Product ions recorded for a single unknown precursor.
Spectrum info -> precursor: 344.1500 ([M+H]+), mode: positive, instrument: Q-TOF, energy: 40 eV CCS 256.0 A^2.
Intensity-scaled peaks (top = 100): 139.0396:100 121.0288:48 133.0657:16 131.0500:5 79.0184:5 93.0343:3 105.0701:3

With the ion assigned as [M+H]+, the free molecule has mass 344.1500 - 1.0073 = 343.1427.
10 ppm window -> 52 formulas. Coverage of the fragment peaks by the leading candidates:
C12H21N7O3S +0.2 ppm, 100%
C16H22FNO6 -1.1 ppm, 100%
C19H21NO5 +2.2 ppm, 100%
Parsimony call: C19H21NO5 (+2.2 ppm, RDBE 10) beats C12H21N7O3S, which covers the fragments equally but needs more heteroatom kinds.
What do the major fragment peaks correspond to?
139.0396 C7H7O3+, loss of C12H15NO2
133.0657 C9H9O+, loss of C10H13NO4
131.0500 C9H7O+, loss of C10H15NO4
121.0288 C7H5O2+, loss of C12H17NO3
79.0184 C5H3O+, loss of C14H19NO4
Proposed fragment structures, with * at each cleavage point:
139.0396 *Cc1cc(C(=O)O)c(C)o1
133.0657 *C1CCOc2ccccc21
131.0500 *C1CCOc2ccccc21
121.0288 *Cc1cc(C(*)=O)c(C)o1
Match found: C19H21NO5 / Cc1oc(CN(C)C(=O)CC2CCOc3ccccc32)cc1C(=O)O
